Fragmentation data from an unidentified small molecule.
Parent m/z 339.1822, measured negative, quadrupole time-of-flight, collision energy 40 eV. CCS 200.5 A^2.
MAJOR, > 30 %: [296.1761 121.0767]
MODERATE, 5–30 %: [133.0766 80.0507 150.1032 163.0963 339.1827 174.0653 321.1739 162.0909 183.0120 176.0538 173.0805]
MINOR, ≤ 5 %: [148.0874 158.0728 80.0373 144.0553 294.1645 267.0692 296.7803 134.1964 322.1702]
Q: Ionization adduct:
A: [M-H]-
Q: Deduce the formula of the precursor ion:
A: C19H23N4O2-
Q: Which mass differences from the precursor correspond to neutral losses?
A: H2O (water) to 321.1739; CHNO (isocyanic acid) to 296.1761
Q: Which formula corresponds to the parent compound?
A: C19H24N4O2
Q: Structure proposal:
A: CCCc1ccc(C(=O)N2CCCC(c3cc(C(N)=O)[nH]n3)C2)cc1
